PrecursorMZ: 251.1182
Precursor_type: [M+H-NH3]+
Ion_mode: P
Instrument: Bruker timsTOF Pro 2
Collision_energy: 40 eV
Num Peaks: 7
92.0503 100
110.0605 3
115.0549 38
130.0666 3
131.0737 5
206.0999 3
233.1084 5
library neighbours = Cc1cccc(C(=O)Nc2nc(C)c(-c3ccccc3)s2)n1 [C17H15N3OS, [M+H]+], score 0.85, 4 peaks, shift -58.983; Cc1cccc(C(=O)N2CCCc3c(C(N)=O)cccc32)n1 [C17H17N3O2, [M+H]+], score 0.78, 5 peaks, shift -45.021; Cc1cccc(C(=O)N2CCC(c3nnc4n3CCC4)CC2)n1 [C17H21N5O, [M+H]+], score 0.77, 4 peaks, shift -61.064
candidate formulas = C16H17N3O (+1.2 ppm), C13H18FN3O2 (-3.1 ppm), C9H14FN9 (+6.9 ppm); 12 CHNOPSFCl formulas within 10 ppm
formula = C16H17N3O
fragments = 233.1084 C16H13N2+, 131.0737 C9H9N+, 130.0666 C9H8N+, 115.0549 C9H7+, 92.0503 C6H6N+
neutral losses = H2O (water) to 233.1084
smiles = Cc1cccc(C(=O)NC2Cc3ccccc3C2N)n1
